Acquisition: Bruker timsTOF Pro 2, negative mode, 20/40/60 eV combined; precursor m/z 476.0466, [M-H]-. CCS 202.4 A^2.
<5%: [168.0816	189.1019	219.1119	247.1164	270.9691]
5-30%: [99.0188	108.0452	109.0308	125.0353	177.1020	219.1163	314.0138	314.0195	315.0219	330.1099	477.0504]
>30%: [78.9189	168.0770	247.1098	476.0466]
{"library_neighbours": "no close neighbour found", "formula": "C20H20BrN3O6", "fragments": "247.1098 C13H15N2O3-; 168.0770 C7H10N3O2-; 125.0353 C5H5N2O2-; 108.0452 C6H6NO-; 78.9189 Br-", "diagnostic_ions": "78.9189 = bromide", "groups": "amide; benzene ring; piperazine; furan; aryl bromide", "smiles": "O=C(NCC(=O)N1CCN(C(=O)C2COc3ccccc3O2)CC1)c1ccc(Br)o1", "name": "5-bromo-N-{2-[4-(2,3-dihydro-1,4-benzodioxine-2-carbonyl)piperazin-1-yl]-2-oxoethyl}furan-2-carboxamide"}
